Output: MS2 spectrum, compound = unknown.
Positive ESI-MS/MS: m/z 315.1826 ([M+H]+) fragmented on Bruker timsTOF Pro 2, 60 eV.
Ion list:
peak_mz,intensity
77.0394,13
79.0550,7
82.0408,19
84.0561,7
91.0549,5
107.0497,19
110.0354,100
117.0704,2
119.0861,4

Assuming [M+H]+, subtracting the adduct gives 315.1826 - 1.0073 = 314.1753 Da for the neutral.
27 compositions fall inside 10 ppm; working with C17H22N4O2 (+3.3 ppm; RDBE 9).
The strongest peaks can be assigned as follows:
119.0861 C9H11+, loss of C8H12N4O2
110.0354 C4H4N3O+, loss of C13H19NO
107.0497 C7H7O+, loss of C10H16N4O
91.0549 C7H7+, loss of C10H16N4O2; benzyl/tropylium
84.0561 C3H6N3+, loss of C14H17NO2
82.0408 C3H4N3+, loss of C14H19NO2
79.0550 C6H7+, loss of C11H16N4O2
77.0394 C6H5+, loss of C11H18N4O2; phenyl
Identified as CC1CN(C(=O)Nc2ccn(C(C)C)n2)Cc2ccccc2O1 (molecular formula C17H22N4O2).
